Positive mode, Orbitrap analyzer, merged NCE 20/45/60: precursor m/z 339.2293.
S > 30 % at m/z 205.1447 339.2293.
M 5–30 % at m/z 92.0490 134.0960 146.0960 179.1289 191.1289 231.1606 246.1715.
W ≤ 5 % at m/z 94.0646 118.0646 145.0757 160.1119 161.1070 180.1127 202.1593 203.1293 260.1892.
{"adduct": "[M+H]+", "fragments": "246.1715 C13H20N5+, 231.1606 C13H19N4+, 205.1447 C11H17N4+, 146.0960 C10H12N+, 92.0490 C6H6N+", "formula": "C19H26N6", "rdbe": "10", "groups": "tertiary amine, pyridine, piperazine, pyrrolidine, pyrimidine", "smiles": "Cc1cc(N2CCCC2)nc(N2CCN(Cc3cccnc3)CC2)n1"}
